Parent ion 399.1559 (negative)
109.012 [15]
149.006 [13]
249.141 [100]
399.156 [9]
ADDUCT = [M-H]-
NEUTRAL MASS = 400.1621
FORMULA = C22H25FN2O2S
PRECURSOR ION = C22H24FN2O2S-
GROUPS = amide, thioether, benzene ring, piperidine, aryl fluoride
NAME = N-[(3-FLUOROPHENYL)METHYL]-3-METHYL-1-[2-(PHENYLSULFANYL)ACETYL]PIPERIDINE-3-CARBOXAMIDE
SMILES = CC1(C(=O)NCc2cccc(F)c2)CCCN(C(=O)CSc2ccccc2)C1
INSTRUMENT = Orbitrap ID-X
COLLISION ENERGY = NCE 20
